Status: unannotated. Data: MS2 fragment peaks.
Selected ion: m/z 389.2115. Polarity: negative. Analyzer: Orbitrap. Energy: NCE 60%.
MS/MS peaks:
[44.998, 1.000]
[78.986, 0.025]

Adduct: [M+HCOO]-
Formula: C17H32N2O3S
Smiles: CC1CCCCC1CCNC(=O)NC1CCCC(S(C)(=O)=O)C1
